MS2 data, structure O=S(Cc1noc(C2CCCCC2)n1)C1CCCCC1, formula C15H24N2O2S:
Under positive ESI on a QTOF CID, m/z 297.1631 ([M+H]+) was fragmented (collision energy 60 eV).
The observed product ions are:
```
67.055 / 0.03
71.991 / 0.02
77.039 / 0.12
79.055 / 0.31
81.070 / 0.32
83.086 / 1.00
84.986 / 0.04
87.986 / 0.04
88.010 / 0.02
89.017 / 0.08
91.056 / 0.07
93.058 / 0.02
96.045 / 0.02
97.011 / 0.04
108.082 / 0.03
110.097 / 0.03
113.043 / 0.02
114.997 / 0.04
129.012 / 0.03
135.092 / 0.02
```
CCS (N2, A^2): 171.1
